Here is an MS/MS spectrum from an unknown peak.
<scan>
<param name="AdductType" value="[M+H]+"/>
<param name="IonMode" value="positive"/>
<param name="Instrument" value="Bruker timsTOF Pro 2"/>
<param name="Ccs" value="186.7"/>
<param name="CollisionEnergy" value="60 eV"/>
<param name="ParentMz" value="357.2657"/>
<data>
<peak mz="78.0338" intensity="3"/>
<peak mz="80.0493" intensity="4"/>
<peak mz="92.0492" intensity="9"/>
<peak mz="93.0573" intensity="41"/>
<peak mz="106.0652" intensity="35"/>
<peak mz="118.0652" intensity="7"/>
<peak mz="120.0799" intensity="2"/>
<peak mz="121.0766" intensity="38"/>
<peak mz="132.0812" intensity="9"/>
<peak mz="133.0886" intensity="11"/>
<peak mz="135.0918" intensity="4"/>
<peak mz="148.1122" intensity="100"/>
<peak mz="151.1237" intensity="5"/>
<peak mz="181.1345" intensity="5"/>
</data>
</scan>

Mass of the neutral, [M+H]+ basis: 357.2657 - 1.0073 = 356.2584 Da
Of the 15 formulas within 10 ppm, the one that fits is C21H32N4O (+2.3 ppm, RDBE 8).
MS2 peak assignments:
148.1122 C10H14N+, loss of C11H19N3O
133.0886 C9H11N+, loss of C12H22N3O
132.0812 C9H10N+, loss of C12H23N3O
121.0766 C7H9N2+, loss of C14H24N2O
106.0652 C7H8N+, loss of C14H25N3O
93.0573 C6H7N+, loss of C15H26N3O
92.0492 C6H6N+, loss of C15H27N3O
Q: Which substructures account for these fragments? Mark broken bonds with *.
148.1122 *C(CC(C)C)c1ccccn1
106.0652 *CC(*)c1ccccn1
93.0573 *C(*)c1ccccn1
92.0492 *C(*)c1ccccn1
Our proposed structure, Cc1nn(C)c(C)c1C1OCCC1CNC(CC(C)C)c1ccccn1, matches the formula C21H32N4O.
